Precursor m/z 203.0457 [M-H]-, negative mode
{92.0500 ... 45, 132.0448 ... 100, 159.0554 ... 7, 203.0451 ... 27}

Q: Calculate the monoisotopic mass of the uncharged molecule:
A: 204.0535
Q: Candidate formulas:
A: C7H12ClF3O (+0.5 ppm), C6H12F3O2P (+1.4 ppm), C5H9ClN6O (+1.7 ppm), C10H8N2O3 (-2.5 ppm), C5H8F4N2O2 (+3.9 ppm); 6 CHNOPSFCl formulas within 5 ppm
Q: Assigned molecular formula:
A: C10H8N2O3
Q: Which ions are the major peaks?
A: 159.0554 C9H7N2O-
Q: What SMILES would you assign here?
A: O=C(O)c1nn(-c2ccccc2)cc1O
Q: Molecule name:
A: 4-hydroxy-1-phenyl-1H-pyrazole-3-carboxylic acid
Q: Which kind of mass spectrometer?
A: Orbitrap ID-X
Q: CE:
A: 30% (normalized)
